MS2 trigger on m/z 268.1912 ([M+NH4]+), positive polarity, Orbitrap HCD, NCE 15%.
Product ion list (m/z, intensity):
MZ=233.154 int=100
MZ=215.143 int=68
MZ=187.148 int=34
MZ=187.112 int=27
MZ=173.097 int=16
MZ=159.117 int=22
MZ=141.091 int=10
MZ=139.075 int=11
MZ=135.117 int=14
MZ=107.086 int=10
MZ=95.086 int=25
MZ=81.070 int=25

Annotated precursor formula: C15H26NO3+. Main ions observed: 233.154 C15H21O2+; 215.143 C15H19O+; 187.148 C14H19+; 187.112 C13H15O+; 173.097 C12H13O+; 159.117 C12H15+; 95.086 C7H11+; 81.070 C6H9+. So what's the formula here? C15H22O3. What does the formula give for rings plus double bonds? 5. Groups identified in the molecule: lactone; alcohol. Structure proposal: C=CC(C)(O)CCC=C(C)C1CC=C(C)C(=O)O1.
